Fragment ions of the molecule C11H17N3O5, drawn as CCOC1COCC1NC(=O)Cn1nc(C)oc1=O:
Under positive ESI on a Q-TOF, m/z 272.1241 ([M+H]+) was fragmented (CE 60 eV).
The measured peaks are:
69.0340 [0.48]
73.0401 [0.18]
82.0293 [0.10]
83.0235 [0.05]
84.0440 [0.03]
87.0557 [0.16]
88.0513 [0.14]
95.0244 [0.04]
116.0462 [1.00]
